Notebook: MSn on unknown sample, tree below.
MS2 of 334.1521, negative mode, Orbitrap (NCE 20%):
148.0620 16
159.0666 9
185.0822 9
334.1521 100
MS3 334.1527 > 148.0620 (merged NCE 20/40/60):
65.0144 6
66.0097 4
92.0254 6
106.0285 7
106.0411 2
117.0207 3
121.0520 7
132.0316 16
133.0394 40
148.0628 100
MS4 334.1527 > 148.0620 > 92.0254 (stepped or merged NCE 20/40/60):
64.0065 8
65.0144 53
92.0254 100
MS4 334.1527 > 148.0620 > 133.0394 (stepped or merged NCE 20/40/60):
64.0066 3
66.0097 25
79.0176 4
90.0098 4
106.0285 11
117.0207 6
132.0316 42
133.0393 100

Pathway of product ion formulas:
C16H16N9- -(C10H10N4)-> C6H6N5- -(C2H4N2)-> C4H2N3-
C16H16N9- -(C10H10N4)-> C6H6N5- -(CH3)-> C5H3N5-
{"adduct": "[M-H]-", "formula": "C16H17N9", "smiles": "Cn1cnc2c(N3CCN(c4ncnc5cc[nH]c45)CC3)ncnc21"}
